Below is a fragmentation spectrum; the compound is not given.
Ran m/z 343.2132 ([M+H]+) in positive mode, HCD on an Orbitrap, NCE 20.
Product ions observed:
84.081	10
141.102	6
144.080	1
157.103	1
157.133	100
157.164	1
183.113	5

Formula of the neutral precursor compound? C19H26N4O2. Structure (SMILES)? CC(=O)N(C)C1CCN(C(=O)NCCc2cccc3[nH]ccc23)CC1.
